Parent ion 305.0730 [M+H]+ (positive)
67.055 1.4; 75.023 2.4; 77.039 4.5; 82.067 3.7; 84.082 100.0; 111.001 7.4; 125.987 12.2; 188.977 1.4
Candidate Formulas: C13H12F4N2S (0.0 ppm), C12H15Cl2FN4 (-0.2 ppm), C12H17ClN2O3S (+2.9 ppm), C8H10F2N8OS (-3.0 ppm), C7H17FN4O4S2 (-5.9 ppm); 69 CHNOPSFCl formulas within 10 ppm
Formula: C12H17ClN2O3S
Precursor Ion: C12H18ClN2O3S+
Fragments: 125.987 C6H3ClO+, 84.082 C5H10N+, 82.067 C5H8N+, 77.039 C6H5+
Smiles: COc1ccc(S(=O)(=O)NC2CCCNC2)cc1Cl
Name: 3-chloro-4-methoxy-N-(piperidin-3-yl)benzene-1-sulfonamide
Instrument: Bruker timsTOF Pro 2
Collision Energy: 60 eV
Ccs: 171.9
